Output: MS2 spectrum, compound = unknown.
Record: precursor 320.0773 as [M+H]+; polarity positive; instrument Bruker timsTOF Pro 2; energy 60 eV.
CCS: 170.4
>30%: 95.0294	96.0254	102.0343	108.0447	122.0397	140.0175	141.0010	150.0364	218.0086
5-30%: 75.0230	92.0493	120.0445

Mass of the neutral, [M+H]+ basis: 320.0773 - 1.0073 = 319.0700 Da
65 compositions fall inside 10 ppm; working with C13H15F2NO4S (+3.3 ppm; RDBE 6).
Observed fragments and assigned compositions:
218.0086 C8H6F2NO2S+, loss of C5H10O2
141.0010 C6H5O2S+, loss of C7H11F2NO2
122.0397 C7H5FN+, loss of C6H11FO4S
120.0445 C7H6NO+, loss of C6H10F2O3S
102.0343 C7H4N+, loss of C6H12F2O4S
96.0254 C2H4F2NO+, loss of C11H12O3S
92.0493 C6H6N+, loss of C7H10F2O4S
It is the C13H15F2NO4S compound drawn as O=C(Nc1ccc(S(=O)(=O)CC2CCCO2)cc1)C(F)F.
